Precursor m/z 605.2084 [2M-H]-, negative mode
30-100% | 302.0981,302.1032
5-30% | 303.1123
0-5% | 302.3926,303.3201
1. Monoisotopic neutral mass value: 303.1082
2. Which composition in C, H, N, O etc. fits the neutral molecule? C14H16F3NO3
3. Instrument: Bruker timsTOF Pro 2
4. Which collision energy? 40 eV
5. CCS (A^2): 227.8
